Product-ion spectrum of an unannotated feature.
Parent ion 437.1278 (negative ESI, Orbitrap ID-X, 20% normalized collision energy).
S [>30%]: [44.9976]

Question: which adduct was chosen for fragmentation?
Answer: [M+HCOO]-
Question: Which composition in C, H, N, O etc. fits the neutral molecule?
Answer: C23H21ClN2O2
Question: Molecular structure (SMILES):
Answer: O=C(C(c1ccccc1)c1ccccc1)N1CCC(Oc2ccncc2Cl)C1
